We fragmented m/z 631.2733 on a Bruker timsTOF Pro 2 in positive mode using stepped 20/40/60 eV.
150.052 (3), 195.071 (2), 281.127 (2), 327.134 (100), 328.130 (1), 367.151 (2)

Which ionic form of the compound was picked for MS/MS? [2M+Na]+. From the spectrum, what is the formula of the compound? C16H20N2O4. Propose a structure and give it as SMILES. C1CC(NC(=O)CN2CCCC2C(=O)O)c2ccccc2O1.
